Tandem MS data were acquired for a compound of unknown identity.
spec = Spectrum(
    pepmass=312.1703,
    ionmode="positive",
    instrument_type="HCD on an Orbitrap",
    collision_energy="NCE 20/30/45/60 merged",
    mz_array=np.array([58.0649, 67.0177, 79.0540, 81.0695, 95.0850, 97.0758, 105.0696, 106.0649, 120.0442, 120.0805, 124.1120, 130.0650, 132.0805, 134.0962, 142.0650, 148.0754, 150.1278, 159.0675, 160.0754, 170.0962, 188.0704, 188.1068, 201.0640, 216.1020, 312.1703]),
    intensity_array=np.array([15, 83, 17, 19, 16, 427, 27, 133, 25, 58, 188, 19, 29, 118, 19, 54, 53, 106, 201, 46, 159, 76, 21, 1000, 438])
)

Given [M+H]+, one obtains M = 312.1703 - 1.0073 = 311.1630 Da.
At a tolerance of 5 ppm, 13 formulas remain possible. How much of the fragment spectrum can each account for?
C18H21N3O2 -1.1 ppm, 99%
C9H23FN7O2P -1.5 ppm, 83%
C11H21N9S -3.3 ppm, 74%
C18H21N3O2 explains the most fragment signal, so it is taken as the formula (-1.1 ppm, 10 rings plus double bonds).
Consistent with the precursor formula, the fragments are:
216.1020 C13H14NO2+, loss of C5H8N2
188.0704 C11H10NO2+, loss of C7H12N2
160.0754 C10H10NO+, loss of C8H12N2O
106.0649 C7H8N+, loss of C11H14N2O2
97.0758 C5H9N2+, loss of C13H13NO2
Rough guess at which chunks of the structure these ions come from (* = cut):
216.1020 *CC1CC(=O)N(c2ccc(CC)cc2)C1=O
160.0754 *CC(=O)N(*)c1ccc(CC)cc1
97.0758 *n1nc(C)cc1C
Output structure CCc1ccc(N2C(=O)CC(Cn3nc(C)cc3C)C2=O)cc1, formula C18H21N3O2.
